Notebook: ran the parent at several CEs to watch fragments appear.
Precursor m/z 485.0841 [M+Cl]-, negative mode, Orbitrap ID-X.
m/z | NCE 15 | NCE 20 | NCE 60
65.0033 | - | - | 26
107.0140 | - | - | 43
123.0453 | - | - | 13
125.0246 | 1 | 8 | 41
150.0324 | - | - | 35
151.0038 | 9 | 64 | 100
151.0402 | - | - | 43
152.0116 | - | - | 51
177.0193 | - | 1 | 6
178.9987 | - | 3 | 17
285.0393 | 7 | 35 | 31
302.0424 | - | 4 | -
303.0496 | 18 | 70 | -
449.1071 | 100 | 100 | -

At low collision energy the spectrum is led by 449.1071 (C21H21O11-); at high energy, 151.0038 (C7H3O4-) takes over.
fragments: 449.1071 C21H21O11-, 178.9987 C8H3O5-, 152.0116 C7H4O4-, 151.0402 C8H7O3-, 151.0038 C7H3O4-, 150.0324 C8H6O3-, 125.0246 C6H5O3-, 123.0453 C7H7O2-
formula: C21H22O11
class: Phenylpropanoids and polyketides > Flavonoids > Flavonoid glycosides
np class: Shikimates and Phenylpropanoids; Flavonoids
name: Astilbin
smiles: CC1OC(OC2C(=O)c3c(O)cc(O)cc3OC2c2ccc(O)c(O)c2)C(O)C(O)C1O
